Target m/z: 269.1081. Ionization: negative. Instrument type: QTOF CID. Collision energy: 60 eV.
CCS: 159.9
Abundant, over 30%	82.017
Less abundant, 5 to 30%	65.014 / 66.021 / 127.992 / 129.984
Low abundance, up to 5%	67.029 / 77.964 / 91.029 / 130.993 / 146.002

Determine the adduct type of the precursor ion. [M-H]-. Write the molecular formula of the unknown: C11H18N4O2S. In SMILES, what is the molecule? CC1CN(C2CC2)CCN1S(=O)(=O)c1ncc[nH]1.
